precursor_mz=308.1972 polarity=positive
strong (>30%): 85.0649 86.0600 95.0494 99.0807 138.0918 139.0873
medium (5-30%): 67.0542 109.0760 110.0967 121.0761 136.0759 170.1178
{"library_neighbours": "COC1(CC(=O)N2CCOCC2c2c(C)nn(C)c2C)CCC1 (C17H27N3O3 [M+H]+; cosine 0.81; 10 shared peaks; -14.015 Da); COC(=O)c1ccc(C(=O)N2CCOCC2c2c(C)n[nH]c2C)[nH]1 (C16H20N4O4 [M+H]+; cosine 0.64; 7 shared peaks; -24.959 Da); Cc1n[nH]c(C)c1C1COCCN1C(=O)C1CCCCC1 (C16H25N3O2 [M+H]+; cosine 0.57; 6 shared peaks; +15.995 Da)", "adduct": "[M+H]+", "neutral_mass": "307.1896", "formula": "C16H25N3O3", "fragments": "139.0873 C7H11N2O+; 138.0918 C8H12NO+; 85.0649 C5H9O+", "name": "1-[3-(3,5-dimethyl-1H-pyrazol-4-yl)morpholin-4-yl]-2-[1-(methoxymethyl)cyclopropyl]ethan-1-one", "smiles": "COCC1(CC(=O)N2CCOCC2c2c(C)n[nH]c2C)CC1", "instrument": "Bruker timsTOF Pro 2", "collision_energy": "40 eV", "ccs": "169.7"}
